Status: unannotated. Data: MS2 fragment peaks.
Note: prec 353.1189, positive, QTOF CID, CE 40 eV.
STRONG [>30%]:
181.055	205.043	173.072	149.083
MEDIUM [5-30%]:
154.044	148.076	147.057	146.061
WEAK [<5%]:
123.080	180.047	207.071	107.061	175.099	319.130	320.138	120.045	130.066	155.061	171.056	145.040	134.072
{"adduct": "[M+H]+", "formula": "C17H16N6OS", "smiles": "Cc1cc(C)n2nc(SC(C)c3nc4ccccc4c(=O)[nH]3)nc2n1"}
